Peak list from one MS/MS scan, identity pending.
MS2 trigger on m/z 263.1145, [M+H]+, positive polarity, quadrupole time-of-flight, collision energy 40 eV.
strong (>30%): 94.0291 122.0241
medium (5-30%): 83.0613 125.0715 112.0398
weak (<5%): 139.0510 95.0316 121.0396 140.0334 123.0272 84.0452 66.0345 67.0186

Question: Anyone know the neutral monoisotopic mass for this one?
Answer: 262.1066
Question: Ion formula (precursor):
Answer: C12H15N4O3+
Question: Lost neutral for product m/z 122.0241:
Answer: C6H11N3O
Question: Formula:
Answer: C12H14N4O3
Question: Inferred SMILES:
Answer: Cc1nc(C(C)(C)NC(=O)c2ncccc2O)no1
